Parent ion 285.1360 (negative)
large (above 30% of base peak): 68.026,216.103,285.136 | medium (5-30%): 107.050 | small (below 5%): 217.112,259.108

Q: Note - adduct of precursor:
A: [M-H]-
Q: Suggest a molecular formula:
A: C15H18N4O2
Q: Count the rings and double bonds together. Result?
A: 9
Q: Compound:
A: 4-methyl-2-[3-(1H-1,2,3-triazol-1-yl)piperidine-1-carbonyl]phenol
Q: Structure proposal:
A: Cc1ccc(O)c(C(=O)N2CCCC(n3ccnn3)C2)c1
Q: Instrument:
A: Bruker timsTOF Pro 2
Q: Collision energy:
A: 20/40/60 eV combined
Q: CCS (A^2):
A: 167.1
